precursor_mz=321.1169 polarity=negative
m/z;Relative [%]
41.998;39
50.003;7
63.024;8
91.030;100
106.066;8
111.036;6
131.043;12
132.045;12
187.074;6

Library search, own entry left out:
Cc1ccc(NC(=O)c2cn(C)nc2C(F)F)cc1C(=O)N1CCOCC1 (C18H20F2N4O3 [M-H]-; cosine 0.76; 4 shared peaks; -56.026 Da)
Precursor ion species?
[M-H]-
Write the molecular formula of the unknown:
C15H16F2N4O2
Motif-indicating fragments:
41.998 = cyanate
Count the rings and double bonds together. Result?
9
Connectivity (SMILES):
CNC(=O)c1ccc(C)c(NC(=O)c2cn(C)nc2C(F)F)c1
Instrument:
Orbitrap ID-X
CE:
60% (normalized)
